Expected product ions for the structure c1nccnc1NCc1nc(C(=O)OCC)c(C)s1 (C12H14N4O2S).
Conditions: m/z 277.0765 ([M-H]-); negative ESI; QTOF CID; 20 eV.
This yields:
- intense (> 30 %): 170.028; 136.040
- moderate (5–30 %): 277.076; 112.040; 243.089
- faint (≤ 5 %): 203.041; 203.036; 118.040
CCS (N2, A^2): 169.2
